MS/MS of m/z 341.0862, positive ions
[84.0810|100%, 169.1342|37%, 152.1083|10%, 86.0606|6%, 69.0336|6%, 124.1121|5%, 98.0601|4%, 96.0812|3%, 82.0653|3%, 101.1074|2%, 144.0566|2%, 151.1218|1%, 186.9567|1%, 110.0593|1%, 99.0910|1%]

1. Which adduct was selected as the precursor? [M+H]+
2. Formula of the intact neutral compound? C15H21BrN2O2
3. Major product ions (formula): 169.1342 C9H17N2O+, 152.1083 C9H14NO+, 84.0810 C5H10N+
4. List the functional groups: amide; primary amine; benzene ring; piperidine; aryl bromide
5. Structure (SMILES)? NC1CCCN(C(=O)CCCOc2ccccc2Br)C1
6. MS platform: Bruker timsTOF Pro 2
7. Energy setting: 40 eV
8. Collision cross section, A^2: 163.7
